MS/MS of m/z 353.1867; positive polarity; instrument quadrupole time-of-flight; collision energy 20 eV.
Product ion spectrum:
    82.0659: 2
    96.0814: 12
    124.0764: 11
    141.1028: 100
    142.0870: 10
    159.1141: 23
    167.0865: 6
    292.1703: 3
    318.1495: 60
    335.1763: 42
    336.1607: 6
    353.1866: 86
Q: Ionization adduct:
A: [M+H]+
Q: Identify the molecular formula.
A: C21H24N2O3
Q: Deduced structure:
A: NC(=O)CC1(O)CCCN(C(=O)Cc2ccc(-c3ccccc3)cc2)C1
